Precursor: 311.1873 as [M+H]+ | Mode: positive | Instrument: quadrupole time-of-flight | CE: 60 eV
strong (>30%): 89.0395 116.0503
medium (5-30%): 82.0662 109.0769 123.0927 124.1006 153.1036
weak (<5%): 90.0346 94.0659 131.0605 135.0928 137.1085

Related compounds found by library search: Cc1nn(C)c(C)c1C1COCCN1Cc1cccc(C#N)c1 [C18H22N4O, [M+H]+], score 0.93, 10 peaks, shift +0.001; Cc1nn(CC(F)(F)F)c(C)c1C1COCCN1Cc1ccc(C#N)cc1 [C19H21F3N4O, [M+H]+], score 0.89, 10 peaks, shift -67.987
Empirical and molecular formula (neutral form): C18H22N4O
What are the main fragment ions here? 153.1036 C8H13N2O+, 137.1085 C8H13N2+, 124.1006 C7H12N2+, 123.0927 C7H11N2+, 116.0503 C8H6N+, 109.0769 C6H9N2+, 89.0395 C7H5+, 82.0662 C5H8N+
Substructure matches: tertiary amine, nitrile, benzene ring, morpholine, pyrazole
Proposed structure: Cc1nn(C)c(C)c1C1COCCN1Cc1ccc(C#N)cc1
Which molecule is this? 4-{[3-(1,3,5-trimethyl-1H-pyrazol-4-yl)morpholin-4-yl]methyl}benzonitrile
